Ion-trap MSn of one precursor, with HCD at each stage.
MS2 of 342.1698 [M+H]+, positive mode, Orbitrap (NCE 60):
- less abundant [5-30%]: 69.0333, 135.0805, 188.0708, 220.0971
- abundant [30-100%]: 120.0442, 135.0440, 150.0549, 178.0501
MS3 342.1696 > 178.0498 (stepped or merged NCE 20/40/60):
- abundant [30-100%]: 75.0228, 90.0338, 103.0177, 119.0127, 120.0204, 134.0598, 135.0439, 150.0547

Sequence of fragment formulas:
C20H24NO4+ -(C11H16O)-> C9H8NO3+
- Formula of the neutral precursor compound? C20H23NO4
- Give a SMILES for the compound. COC(=O)c1cccc(NC(=O)CCCOc2ccc(C)cc2C)c1
- Name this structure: methyl 3-{[4-(2,4-dimethylphenoxy)butanoyl]amino}benzoate
